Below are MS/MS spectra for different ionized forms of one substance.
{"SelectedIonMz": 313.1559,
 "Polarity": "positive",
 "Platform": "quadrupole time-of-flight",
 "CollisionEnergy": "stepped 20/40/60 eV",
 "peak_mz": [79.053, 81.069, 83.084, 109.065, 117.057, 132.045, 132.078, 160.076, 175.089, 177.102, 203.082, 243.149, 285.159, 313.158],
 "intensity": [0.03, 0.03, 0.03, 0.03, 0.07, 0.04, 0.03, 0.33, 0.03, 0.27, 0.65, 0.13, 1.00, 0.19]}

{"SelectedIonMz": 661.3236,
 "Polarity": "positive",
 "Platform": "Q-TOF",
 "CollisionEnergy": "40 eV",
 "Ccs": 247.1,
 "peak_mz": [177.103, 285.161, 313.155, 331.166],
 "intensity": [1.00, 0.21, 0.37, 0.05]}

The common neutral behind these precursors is 330.1592 from 313.1559 as [M+H-H2O]+; 330.1582 from 661.3236 as [2M+H]+.
Formula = C18H22N2O4
Fragments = from the [M+H-H2O]+ precursor, 285.159 C17H21N2O2+, 243.149 C15H19N2O+, 203.082 C11H11N2O2+, 177.102 C10H13N2O+, 160.076 C10H10NO+
Smiles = O=C(CC1(C(=O)O)CCCC1)Nc1cccc(N2CCCC2=O)c1
